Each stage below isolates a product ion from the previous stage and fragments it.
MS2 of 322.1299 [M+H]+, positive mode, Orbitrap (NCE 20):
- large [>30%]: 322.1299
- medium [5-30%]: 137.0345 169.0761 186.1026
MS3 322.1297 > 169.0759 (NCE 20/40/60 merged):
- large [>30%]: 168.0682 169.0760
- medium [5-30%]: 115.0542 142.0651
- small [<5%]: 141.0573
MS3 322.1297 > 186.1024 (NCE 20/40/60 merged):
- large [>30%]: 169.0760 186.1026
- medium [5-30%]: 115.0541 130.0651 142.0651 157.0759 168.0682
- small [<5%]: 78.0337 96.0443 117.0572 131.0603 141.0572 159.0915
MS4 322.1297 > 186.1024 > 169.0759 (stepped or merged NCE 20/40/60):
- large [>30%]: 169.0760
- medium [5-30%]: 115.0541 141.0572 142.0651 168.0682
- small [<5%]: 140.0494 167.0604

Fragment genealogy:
C17H16N5O2+ -(C6H7N3O2)-> C11H9N2+
C17H16N5O2+ -(C6H4N2O2)-> C11H12N3+ -(H3N)-> C11H9N2+
Based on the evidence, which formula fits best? C17H15N5O2
Candidate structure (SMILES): O=C(Cn1ncccc1=O)NCc1cccnc1-c1cccnc1
